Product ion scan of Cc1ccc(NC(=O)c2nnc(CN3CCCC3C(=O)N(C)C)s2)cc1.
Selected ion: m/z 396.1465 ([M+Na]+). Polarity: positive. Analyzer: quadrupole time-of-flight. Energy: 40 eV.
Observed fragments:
strong (>30%): 155.1150 155.1193 396.1444
medium (5-30%): 81.0527 81.0696 122.0608 134.0704 149.0665 204.0968 204.1056 204.1165 209.0852 218.1161 236.0825 286.1427
weak (<5%): 132.0437 161.0751 177.1051 244.1124
CCS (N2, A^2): 204.9
